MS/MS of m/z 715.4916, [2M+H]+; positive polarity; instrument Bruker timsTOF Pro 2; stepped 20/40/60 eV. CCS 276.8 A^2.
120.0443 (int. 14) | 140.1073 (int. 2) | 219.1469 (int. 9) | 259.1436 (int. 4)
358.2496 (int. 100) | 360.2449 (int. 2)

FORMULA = C21H31N3O2
SMILES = O=C(CCC1CCNCC1)Nc1ccc(C(=O)N2CCCCCC2)cc1
